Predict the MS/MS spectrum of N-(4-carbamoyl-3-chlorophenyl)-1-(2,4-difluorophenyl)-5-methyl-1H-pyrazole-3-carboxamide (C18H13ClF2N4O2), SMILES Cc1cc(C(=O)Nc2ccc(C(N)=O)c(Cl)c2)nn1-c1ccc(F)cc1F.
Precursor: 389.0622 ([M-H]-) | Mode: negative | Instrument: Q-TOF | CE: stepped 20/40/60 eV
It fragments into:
pic 128.0312 intensité 3
pic 153.0457 intensité 3 [C10H5N2-]
pic 172.0443 intensité 17
pic 173.0522 intensité 72 [C10H6FN2-]
pic 193.0586 intensité 13 [C10H7F2N2-]
pic 389.0630 intensité 100 [C18H12ClF2N4O2-]
